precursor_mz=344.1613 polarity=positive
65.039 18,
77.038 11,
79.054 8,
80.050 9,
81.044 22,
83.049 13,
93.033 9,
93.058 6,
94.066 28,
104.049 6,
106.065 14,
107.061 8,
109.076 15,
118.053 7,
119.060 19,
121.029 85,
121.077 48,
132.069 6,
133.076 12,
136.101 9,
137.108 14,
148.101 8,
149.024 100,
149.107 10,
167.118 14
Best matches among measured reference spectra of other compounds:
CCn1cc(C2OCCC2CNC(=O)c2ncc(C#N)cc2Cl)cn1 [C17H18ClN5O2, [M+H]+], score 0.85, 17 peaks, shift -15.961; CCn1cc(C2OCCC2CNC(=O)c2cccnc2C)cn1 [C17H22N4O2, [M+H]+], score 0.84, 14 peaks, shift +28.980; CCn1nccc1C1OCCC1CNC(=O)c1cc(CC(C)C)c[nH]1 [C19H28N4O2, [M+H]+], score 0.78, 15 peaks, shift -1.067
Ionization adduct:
[M+H]+
Candidate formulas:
C11H21N9O2S (+0.4 ppm), C12H27Cl2N5O2 (-0.5 ppm), C18H21N3O4 (+2.4 ppm), C19H22FN3S (+6.3 ppm); 50 CHNOPSFCl formulas within 10 ppm
Molecular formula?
C18H21N3O4
Best-matching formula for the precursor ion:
C18H22N3O4+
Label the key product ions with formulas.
149.024 C8H5O3+, 121.077 C7H9N2+, 121.029 C7H5O2+
Write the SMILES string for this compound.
C1CC(CNC(=O)c2cccc(C(=O)O)c2)C(c2ccnn2CC)O1
MS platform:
Bruker timsTOF Pro 2
CE:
60 eV
Collision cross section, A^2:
171.8
